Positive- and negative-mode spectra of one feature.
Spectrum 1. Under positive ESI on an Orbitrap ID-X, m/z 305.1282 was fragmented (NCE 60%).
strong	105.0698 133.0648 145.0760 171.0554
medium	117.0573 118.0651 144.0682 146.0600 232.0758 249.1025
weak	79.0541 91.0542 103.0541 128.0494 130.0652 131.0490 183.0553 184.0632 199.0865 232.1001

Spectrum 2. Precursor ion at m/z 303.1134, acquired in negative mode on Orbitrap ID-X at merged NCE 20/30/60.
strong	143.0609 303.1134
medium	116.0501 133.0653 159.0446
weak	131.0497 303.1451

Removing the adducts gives 304.1209 from 305.1282 as [M+H]+, 304.1207 from 303.1134 as [M-H]-.
Anyone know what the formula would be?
C19H16N2O2
Which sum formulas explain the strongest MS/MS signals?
from the [M-H]- precursor, 159.0446 C10H7O2-; 143.0609 C9H7N2-; 133.0653 C9H9O-; 116.0501 C8H6N-
Any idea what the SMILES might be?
O=C(Nc1cnc2ccccc2c1)C1CCOc2ccccc21
